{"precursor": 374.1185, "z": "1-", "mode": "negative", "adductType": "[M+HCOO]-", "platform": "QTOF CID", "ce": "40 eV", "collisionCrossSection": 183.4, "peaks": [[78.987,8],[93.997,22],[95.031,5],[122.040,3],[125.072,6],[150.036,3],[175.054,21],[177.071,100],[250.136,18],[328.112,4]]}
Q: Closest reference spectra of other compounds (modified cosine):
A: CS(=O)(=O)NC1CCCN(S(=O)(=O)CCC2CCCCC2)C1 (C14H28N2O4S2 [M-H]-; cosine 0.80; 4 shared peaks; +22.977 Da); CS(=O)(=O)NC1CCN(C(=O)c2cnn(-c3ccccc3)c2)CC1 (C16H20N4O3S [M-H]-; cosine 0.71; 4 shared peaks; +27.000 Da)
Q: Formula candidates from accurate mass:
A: C10H19N9S2 (-0.6 ppm), C14H20FN3O3S (-2.0 ppm), C12H20ClN7S (+4.1 ppm); 52 CHNOPSFCl formulas within 10 ppm
Q: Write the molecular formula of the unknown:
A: C14H20FN3O3S
Q: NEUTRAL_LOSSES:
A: CH2O2 (formic acid from the adduct) to 328.112
Q: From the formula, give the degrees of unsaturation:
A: 6
Q: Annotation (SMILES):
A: CS(=O)(=O)N1CCC(CNC(=O)NCc2ccc(F)cc2)C1
Q: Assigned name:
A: 1-[(4-fluorophenyl)methyl]-3-[(1-methanesulfonylpyrrolidin-3-yl)methyl]urea
